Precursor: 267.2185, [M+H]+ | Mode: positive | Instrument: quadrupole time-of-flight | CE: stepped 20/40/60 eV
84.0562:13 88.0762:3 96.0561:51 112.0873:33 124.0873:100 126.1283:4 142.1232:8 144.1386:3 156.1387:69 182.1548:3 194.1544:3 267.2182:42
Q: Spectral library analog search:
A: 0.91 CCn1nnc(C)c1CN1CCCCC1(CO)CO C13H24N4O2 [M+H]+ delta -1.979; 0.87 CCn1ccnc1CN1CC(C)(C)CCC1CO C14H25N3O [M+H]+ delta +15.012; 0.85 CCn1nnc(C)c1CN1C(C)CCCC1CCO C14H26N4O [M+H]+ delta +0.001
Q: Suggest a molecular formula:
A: C14H26N4O
Q: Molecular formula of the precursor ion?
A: C14H27N4O+
Q: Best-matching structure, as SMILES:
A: CCn1nnc(C)c1CN1CC(C)(C)CCC1CO
